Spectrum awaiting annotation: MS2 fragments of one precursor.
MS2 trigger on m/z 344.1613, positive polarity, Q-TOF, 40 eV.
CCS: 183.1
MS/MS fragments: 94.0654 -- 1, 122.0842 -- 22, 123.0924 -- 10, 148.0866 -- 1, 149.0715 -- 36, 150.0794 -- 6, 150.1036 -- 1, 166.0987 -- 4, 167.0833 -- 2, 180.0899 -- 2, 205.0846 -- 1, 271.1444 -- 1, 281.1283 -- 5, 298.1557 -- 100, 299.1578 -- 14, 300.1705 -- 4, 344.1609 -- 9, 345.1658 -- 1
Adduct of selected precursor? [M+H]+. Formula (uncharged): C18H21N3O4. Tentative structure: O=C(O)C(Cc1cccc(OC)c1)NC(=O)c1cnc2n1CCCC2. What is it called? 2-({5H,6H,7H,8H-imidazo[1,2-a]pyridin-3-yl}formamido)-3-(3-methoxyphenyl)propanoic acid.
